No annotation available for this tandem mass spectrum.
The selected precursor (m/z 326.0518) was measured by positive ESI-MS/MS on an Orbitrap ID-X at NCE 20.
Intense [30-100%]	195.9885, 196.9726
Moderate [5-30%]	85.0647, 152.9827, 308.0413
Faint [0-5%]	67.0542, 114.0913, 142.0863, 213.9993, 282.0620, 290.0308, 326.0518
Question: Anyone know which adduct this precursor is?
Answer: [M+H]+
Question: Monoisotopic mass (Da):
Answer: 325.0442
Question: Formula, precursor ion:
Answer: C14H16NO4S2+
Question: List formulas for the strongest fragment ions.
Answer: 308.0413 C14H14NO3S2+, 196.9726 C8H5O2S2+, 195.9885 C8H6NOS2+, 152.9827 C7H5S2+, 142.0863 C7H12NO2+, 85.0647 C5H9O+
Question: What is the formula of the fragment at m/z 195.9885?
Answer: C8H6NOS2+
Question: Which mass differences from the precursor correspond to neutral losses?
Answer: H2O (water) to 308.0413
Question: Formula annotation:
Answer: C14H15NO4S2
Question: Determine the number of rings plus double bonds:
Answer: 8
Question: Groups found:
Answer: carboxylic acid; amide; thiophene
Question: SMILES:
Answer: O=C(O)c1sc2ccsc2c1CNC(=O)C1CCCCO1
